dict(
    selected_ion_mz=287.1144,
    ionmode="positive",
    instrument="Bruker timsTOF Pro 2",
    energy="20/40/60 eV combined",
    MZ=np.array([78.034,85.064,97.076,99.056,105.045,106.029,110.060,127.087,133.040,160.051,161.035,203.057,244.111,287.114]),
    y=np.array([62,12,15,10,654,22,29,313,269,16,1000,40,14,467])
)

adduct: [M+H]+
formula: C14H14N4O3
smiles: O=c1[nH]c2cccc(-c3nc(C4CCCOC4)no3)c2[nH]1
